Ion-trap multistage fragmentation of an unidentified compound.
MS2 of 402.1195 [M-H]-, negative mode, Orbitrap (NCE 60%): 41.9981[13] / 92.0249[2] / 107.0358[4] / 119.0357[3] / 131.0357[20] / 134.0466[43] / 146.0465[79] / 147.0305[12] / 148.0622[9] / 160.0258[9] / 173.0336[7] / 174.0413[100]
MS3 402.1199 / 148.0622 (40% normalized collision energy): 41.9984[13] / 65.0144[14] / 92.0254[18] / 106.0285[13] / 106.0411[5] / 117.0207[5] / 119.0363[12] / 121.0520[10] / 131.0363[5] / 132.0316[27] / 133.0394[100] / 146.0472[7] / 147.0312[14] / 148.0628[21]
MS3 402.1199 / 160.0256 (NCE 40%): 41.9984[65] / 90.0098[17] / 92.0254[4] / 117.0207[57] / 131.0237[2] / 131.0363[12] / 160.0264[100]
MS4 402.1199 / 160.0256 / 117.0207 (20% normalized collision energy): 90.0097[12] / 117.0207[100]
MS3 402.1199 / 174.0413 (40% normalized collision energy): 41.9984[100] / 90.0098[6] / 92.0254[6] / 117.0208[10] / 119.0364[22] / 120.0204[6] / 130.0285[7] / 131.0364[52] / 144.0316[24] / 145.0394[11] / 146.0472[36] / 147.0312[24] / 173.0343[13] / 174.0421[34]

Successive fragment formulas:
C21H16N5O4-, minus C15H14O3 gives C6H2N5O-, minus CHNO gives C5HN4-
C21H16N5O4-, minus C14H12O3 gives C7H4N5O-
Molecular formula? C21H17N5O4. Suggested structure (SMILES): c1ccccc1C(OC(=O)Nc1ncnc2c1ncn2CC(=O)O)c1ccccc1.
